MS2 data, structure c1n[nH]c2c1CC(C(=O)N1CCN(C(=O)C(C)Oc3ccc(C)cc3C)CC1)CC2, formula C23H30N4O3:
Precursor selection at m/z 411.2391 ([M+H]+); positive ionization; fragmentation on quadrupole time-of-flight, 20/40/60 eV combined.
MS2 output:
# M/Z,I
77.0395,3
85.0770,7
87.0925,12
94.0658,6
105.0703,12
113.1079,8
119.0610,3
120.0684,3
121.0766,73
141.1028,8
149.0716,7
149.0968,26
166.0978,3
178.0982,9
233.1406,3
235.1561,5
261.1715,3
263.1761,49
289.1672,2
411.2401,100
